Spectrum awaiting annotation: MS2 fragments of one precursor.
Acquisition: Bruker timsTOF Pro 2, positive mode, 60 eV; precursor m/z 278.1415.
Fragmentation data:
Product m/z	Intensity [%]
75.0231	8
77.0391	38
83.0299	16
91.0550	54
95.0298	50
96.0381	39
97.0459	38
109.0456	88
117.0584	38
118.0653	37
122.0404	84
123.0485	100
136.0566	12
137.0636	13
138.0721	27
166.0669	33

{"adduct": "[M+H]+", "formula": "C13H16FN5O", "smiles": "CN(C)c1ccc(C(=O)NCc2nncn2C)cc1F"}
